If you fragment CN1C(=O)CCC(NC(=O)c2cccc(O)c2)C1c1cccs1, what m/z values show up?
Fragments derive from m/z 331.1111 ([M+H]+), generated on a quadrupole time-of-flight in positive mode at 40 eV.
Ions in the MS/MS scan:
{"peaks": [[121.029, 100, "C7H5O2+"], [93.033, 33, "C6H5O+"], [193.080, 32, "C10H13N2S+"], [194.064, 27, "C10H12NOS+"], [97.011, 17, "C5H5S+"], [96.068, 12, "C5H8N2+"], [68.049, 7, "C4H6N+"], [166.069, 5, "C9H12NS+"], [139.046, 5, "C7H9NS+"], [152.053, 4, "C8H10NS+"], [137.043, 3, "C8H9S+"], [135.027, 3, "C8H7S+"], [81.045, 3], [138.037, 2, "C7H8NS+"], [163.022, 2, "C9H7OS+"], [65.039, 2, "C5H5+"]]}
